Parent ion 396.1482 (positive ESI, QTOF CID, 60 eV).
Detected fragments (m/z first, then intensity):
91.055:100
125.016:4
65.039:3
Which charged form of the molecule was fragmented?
[M+H]+
What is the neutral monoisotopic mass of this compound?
395.1401
State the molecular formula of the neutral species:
C22H22ClN3O2
What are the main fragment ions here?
125.016 C7H6Cl+, 91.055 C7H7+
What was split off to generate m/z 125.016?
C15H17N3O2
Unsaturation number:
13
Structure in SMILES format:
CC(C)C(NC(=O)c1ccc(=O)n(Cc2ccccc2)n1)c1ccc(Cl)cc1
